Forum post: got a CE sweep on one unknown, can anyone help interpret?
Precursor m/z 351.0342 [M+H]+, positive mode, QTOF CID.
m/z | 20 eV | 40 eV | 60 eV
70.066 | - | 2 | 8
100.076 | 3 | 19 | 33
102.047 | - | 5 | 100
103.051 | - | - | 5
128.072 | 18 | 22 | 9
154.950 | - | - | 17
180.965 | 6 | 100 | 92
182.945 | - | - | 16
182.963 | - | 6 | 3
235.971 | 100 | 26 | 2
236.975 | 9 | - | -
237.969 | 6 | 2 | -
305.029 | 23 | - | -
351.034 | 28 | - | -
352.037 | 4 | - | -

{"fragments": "305.029 C14H14BrN2O+; 235.971 C10H7BrNO+; 154.950 C6H4Br+; 128.072 C6H10NO2+; 100.076 C5H10NO+", "formula": "C15H15BrN2O3", "smiles": "O=C(O)C1CCCN1Cc1ncc(-c2cccc(Br)c2)o1"}
